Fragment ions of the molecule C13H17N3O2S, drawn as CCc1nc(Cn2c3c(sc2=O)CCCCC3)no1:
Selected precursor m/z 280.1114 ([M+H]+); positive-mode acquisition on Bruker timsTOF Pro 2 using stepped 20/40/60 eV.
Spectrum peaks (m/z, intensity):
peakList <- data.frame(moz = c(77.0381, 91.0542, 93.0700, 98.0059, 154.0690, 164.1187, 182.0640, 224.0856),
  y = c(12, 12, 14, 12, 100, 30, 30, 15))
Ion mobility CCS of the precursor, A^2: 161.0
